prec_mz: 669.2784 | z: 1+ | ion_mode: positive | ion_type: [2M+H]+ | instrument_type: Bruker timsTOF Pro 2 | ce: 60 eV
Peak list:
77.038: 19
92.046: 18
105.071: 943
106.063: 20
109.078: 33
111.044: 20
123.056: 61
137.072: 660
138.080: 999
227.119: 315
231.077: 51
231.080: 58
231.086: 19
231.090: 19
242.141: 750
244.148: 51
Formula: C17H22N2O3S
Precursor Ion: C34H45N4O6S2+
Groups: methoxy, aniline nitrogen, sulfonamide, benzene ring
Smiles: CCS(=O)(=O)Nc1ccc(NC(C)c2ccccc2)cc1OC
